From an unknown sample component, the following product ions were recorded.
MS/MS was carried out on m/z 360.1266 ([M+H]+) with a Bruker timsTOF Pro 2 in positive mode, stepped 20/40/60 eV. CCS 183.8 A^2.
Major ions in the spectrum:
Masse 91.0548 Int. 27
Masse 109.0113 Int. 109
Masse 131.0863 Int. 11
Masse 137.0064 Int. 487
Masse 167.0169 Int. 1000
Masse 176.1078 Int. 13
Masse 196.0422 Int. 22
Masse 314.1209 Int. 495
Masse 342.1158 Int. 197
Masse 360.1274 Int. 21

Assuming [M+H]+, subtracting the adduct gives 360.1266 - 1.0073 = 359.1193 Da for the neutral.
Neutral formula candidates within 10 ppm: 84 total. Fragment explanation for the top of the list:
C19H21NO4S +0.5 ppm, 100%
C11H17N7O7 +1.1 ppm, 100%
C12H21N7O2S2 -1.4 ppm, 100%
NOTE: C19H21NO4S and C11H17N7O7 tie on coverage -> reporting C19H21NO4S (+0.5 ppm, RDBE 10)
Fragment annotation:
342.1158 C19H20NO3S+, loss of water (H2O)
314.1209 C18H20NO2S+, loss of formic acid (or H2O + CO) (CH2O2)
167.0169 C8H7O2S+, loss of C11H15NO2
137.0064 C7H5OS+, loss of C12H17NO3
109.0113 C6H5S+, loss of C13H17NO4
Hence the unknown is CCC(CNC(=O)c1cc2c(s1)CCOC2)(C(=O)O)c1ccccc1, corresponding to C19H21NO4S.
